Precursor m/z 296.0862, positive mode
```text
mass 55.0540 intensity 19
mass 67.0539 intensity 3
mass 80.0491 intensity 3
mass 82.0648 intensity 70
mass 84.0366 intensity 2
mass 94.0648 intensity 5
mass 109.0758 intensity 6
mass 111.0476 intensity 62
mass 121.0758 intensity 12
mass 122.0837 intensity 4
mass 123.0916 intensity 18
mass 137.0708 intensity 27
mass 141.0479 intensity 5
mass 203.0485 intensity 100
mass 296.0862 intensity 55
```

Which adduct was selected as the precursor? [M+H]+. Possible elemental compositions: C13H14FN3O2S (-0.5 ppm), C7H13F4N3O5 (-0.7 ppm), C10H12F3N3O4 (+3.2 ppm), C10H15F2N3O3S (-4.4 ppm); 21 CHNOPSFCl formulas within 5 ppm. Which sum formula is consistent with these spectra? C13H14FN3O2S. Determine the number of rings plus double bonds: 8. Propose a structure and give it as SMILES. O=S(=O)(Nc1ccc(F)cc1)c1cn2c(n1)CCCC2. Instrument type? Orbitrap ID-X. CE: merged NCE 20/30/60.
